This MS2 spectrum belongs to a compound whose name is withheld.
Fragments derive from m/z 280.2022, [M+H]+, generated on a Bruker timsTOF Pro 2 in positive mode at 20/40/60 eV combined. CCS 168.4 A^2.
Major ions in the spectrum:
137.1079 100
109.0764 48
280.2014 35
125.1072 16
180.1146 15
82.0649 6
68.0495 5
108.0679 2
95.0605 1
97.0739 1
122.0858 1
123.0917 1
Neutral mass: 279.1947
Formula, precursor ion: C15H26N3O2+
Fragment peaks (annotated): 180.1146 C9H14N3O+, 137.1079 C8H13N2+, 125.1072 C7H13N2+, 109.0764 C6H9N2+, 82.0649 C5H8N+
m/z 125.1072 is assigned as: C7H13N2+
Which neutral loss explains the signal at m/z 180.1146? C6H12O
Which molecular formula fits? C15H25N3O2
Double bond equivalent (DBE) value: 5
What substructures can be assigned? amide; alcohol; pyrazole
Q: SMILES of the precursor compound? OC(C)(C(=O)NCc1c(C)nn(CC)c1C)C1CCC1
